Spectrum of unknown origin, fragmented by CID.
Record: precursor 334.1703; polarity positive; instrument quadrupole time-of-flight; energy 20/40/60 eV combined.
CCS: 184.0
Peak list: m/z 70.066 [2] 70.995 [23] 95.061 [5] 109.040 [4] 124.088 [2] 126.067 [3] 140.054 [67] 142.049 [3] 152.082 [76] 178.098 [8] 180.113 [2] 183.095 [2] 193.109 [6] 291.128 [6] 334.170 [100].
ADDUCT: [M+H]+
PRECURSOR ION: C16H24N5OS+
FORMULA: C16H23N5OS
RDBE: 8
GROUPS: methoxy; tertiary amine; aniline nitrogen; piperazine; thiazole; pyrimidine
SMILES: COc1ccnc(N2CCN(Cc3csc(C(C)C)n3)CC2)n1
